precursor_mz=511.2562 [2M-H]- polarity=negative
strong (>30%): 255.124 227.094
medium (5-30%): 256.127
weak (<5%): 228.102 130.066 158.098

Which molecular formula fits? C14H16N4O
Output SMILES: O=c1nc(CN2CC3(CCC3)c3ccccc32)[nH][nH]1
Instrument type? Bruker timsTOF Pro 2
CE: 20/40/60 eV combined
Collision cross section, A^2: 234.5
